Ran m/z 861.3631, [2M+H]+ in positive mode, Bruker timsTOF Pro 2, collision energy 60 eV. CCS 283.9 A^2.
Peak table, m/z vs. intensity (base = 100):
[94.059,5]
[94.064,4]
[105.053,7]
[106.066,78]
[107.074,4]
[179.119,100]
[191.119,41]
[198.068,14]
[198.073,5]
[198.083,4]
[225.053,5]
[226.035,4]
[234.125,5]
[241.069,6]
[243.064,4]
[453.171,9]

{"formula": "C22H27ClN4O3", "name": "2-(2-chlorophenyl)-N-[(4-{[(propan-2-yl)carbamoyl]amino}phenyl)methyl]morpholine-4-carboxamide", "smiles": "CC(C)NC(=O)Nc1ccc(CNC(=O)N2CCOC(c3ccccc3Cl)C2)cc1"}
